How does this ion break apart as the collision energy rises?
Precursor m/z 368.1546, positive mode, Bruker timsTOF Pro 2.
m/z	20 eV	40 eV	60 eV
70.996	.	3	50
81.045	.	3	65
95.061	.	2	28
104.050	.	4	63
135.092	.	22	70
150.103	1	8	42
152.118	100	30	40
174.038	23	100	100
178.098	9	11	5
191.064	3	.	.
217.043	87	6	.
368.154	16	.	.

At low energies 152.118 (C8H14N3+) dominates the spectrum; 174.038 (C10H8NS+) does so at high energies.
Adduct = [M+H]+
Fragments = 217.043 C11H9N2OS+, 178.098 C9H12N3O+, 174.038 C10H8NS+, 152.118 C8H14N3+, 150.103 C8H12N3+, 135.092 C8H11N2+, 104.050 C7H6N+, 95.061 C5H7N2+
Formula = C19H21N5OS
Smiles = O=C(NCc1csc(-c2ccccc2)n1)N1CCC(c2ccn[nH]2)CC1
